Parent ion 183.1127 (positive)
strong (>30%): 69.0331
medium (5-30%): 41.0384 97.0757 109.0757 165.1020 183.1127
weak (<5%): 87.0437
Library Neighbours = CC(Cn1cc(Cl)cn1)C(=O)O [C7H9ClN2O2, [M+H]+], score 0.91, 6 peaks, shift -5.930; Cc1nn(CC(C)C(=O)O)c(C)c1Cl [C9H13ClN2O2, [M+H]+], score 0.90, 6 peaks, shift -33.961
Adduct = [M+H]+
Formula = C9H14N2O2
Smiles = C(=O)(O)C(C)Cn1nc(C)cc1C
Instrument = Orbitrap ID-X
Collision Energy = NCE 30
